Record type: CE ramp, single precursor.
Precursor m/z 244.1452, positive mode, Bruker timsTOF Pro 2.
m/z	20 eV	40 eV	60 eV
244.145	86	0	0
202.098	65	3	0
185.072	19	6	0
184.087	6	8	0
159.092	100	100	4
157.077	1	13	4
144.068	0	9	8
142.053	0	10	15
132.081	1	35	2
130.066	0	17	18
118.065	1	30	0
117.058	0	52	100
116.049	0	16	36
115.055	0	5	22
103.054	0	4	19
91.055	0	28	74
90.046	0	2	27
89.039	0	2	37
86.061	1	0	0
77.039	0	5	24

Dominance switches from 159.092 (C10H11N2+) to 117.058 (C8H7N+) across the collision energy range.
{"adduct": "[M+H]+", "fragments": "202.098 C11H12N3O+; 185.072 C11H9N2O+; 159.092 C10H11N2+; 157.077 C10H9N2+; 142.053 C9H6N2+; 132.081 C9H10N+; 130.066 C9H8N+; 118.065 C8H8N+", "formula": "C14H17N3O", "smiles": "CC(C)NC(=O)c1cccc(-c2cnn(C)c2)c1", "name": "3-(1-methyl-1H-pyrazol-4-yl)-N-(propan-2-yl)benzamide"}
